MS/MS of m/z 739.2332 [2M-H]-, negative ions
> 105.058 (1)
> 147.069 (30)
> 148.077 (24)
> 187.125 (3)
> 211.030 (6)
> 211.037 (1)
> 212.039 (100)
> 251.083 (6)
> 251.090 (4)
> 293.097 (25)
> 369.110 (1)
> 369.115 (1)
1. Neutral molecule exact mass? 370.1199
2. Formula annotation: C16H22N2O6S
3. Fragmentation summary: 293.097 C14H17N2O3S-, 212.039 C9H10NO3S-, 148.077 C9H10NO-
4. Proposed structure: COCC1(C(=O)O)CCCN1S(=O)(=O)c1ccc(C)c(NC(C)=O)c1
5. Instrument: Bruker timsTOF Pro 2
6. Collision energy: 60 eV
7. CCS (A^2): 253.2
